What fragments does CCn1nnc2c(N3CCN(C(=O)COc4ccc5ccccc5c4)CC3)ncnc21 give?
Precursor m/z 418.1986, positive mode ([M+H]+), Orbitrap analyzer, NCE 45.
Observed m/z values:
tall (over 30%): 129.0696 [C10H9+] / 149.0820 / 157.0645 [C11H9O+] / 191.1035 [C8H11N6+] | medium (5 to 30%): 163.0976 / 189.0880 [C8H9N6+] / 190.0957 [C8H10N6+] / 217.1194 [C10H13N6+]
